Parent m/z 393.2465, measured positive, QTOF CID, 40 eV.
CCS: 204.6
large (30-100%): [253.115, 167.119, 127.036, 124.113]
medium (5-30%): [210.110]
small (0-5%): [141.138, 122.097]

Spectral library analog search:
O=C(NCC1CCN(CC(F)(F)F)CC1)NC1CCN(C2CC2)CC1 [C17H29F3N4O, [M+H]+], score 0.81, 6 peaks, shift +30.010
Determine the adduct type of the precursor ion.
[M+H]+
Formula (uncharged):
C21H30F2N4O
Assign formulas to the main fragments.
253.115 C13H15F2N2O+; 167.119 C9H15N2O+; 127.036 C7H5F2+
Loss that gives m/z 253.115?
C8H16N2
Annotated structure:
N1(Cc2ccc(F)c(F)c2)CCC(NC(=O)NC2CCN(C3CC3)CC2)CC1
Give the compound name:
1-(1-cyclopropylpiperidin-4-yl)-3-{1-[(3,4-difluorophenyl)methyl]piperidin-4-yl}urea
